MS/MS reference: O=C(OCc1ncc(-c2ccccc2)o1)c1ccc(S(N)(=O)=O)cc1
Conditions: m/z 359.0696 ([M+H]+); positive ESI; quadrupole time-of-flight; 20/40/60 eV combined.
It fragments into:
158.060;86% <C10H8NO+>
105.034;10% <C7H5O+>
103.055;100%
77.039;12% <C6H5+>
Ion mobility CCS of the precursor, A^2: 193.1
